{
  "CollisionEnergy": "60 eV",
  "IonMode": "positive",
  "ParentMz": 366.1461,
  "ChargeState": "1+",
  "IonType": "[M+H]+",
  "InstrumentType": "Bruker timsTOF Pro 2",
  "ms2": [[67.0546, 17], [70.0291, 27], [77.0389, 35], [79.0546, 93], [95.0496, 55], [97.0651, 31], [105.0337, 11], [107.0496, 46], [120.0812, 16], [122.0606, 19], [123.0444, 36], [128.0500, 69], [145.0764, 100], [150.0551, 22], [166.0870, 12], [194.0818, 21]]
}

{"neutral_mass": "365.1376", "diagnostic_ions": "77.0389 = phenyl", "formula": "C20H19N3O4", "smiles": "CC(C(=O)Nc1ccc2ccccc2n1)N1C(=O)C2C3CCC(O3)C2C1=O"}
